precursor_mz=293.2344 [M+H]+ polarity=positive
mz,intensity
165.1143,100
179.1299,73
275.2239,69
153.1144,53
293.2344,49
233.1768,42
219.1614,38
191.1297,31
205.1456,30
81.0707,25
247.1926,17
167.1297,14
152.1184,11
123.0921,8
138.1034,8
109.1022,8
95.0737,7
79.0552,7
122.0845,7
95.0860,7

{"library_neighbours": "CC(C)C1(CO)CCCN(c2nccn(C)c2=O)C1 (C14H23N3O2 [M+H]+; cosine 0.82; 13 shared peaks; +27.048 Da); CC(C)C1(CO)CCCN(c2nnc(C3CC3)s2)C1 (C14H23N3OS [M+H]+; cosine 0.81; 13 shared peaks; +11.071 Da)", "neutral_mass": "292.2263", "candidate_formulas": "C16H28N4O (+2.8 ppm), C15H32O5 (+7.4 ppm), C13H32N4OS (-8.8 ppm); 7 CHNOPSFCl formulas within 10 ppm", "formula": "C16H28N4O", "fragments": "275.2239 C16H27N4+; 179.1299 C9H15N4+; 165.1143 C8H13N4+", "neutral_losses": "H2O (water) to 275.2239", "name": "[1-(5,6-diethyl-1,2,4-triazin-3-yl)-3-(propan-2-yl)piperidin-3-yl]methanol", "smiles": "CCc1nnc(N2CCCC(CO)(C(C)C)C2)nc1CC", "instrument": "Bruker timsTOF Pro 2", "collision_energy": "40 eV", "ccs": "173.0"}
